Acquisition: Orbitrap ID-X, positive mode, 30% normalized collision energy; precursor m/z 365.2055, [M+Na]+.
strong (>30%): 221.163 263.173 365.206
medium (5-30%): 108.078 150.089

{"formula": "C17H30N2O5", "smiles": "O=C(NCCC(C)C)C(CC(C)C)NC(=O)C1OC1C(=O)OCC", "name": "Aloxistatin"}
